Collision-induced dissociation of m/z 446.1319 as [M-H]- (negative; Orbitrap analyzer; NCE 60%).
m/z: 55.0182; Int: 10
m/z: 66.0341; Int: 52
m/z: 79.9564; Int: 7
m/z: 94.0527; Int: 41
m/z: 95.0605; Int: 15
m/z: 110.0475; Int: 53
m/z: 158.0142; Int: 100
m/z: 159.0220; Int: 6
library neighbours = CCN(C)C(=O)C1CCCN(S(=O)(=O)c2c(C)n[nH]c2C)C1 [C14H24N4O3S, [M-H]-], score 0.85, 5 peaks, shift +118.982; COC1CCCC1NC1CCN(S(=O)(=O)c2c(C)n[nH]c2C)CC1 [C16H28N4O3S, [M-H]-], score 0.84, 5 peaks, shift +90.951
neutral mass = 447.1399
formula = C20H25N5O3S2
smiles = c1cccn1C(CC(=O)N1CCN(S(=O)(=O)c2c(C)n[nH]c2C)CC1)c1ccsc1
name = EiM08-39276
